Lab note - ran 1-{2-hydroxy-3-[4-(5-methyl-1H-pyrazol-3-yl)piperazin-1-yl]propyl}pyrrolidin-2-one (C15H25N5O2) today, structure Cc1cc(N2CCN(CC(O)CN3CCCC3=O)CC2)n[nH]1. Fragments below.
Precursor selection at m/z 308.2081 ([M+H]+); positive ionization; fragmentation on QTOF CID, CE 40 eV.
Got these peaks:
[peak 70.065 0.10, peak 98.060 0.81, peak 124.076 0.09, peak 124.087 0.08, peak 136.088 0.07, peak 142.087 1.00, peak 164.106 0.17, peak 205.145 0.29]
